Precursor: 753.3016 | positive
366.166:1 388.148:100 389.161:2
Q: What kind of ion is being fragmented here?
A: [2M+Na]+
Q: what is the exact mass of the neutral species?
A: 365.1573
Q: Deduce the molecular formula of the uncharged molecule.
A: C18H24FN3O2S
Q: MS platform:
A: Bruker timsTOF Pro 2
Q: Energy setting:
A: 20 eV
Q: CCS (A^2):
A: 280.7
